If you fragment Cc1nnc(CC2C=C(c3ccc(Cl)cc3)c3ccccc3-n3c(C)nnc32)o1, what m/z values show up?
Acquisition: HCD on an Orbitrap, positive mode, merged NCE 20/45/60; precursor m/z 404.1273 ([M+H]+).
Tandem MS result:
m/z: 307.0876, ab: 999 | m/z: 171.0793, ab: 982 | m/z: 404.1273, ab: 614 | m/z: 306.0798, ab: 373 | m/z: 74.0964, ab: 221 | m/z: 100.0757, ab: 217 | m/z: 320.0951, ab: 146 | m/z: 194.9999, ab: 118 | m/z: 265.0531, ab: 103 | m/z: 213.0934, ab: 102 | m/z: 72.0443, ab: 95 | m/z: 278.0736, ab: 80
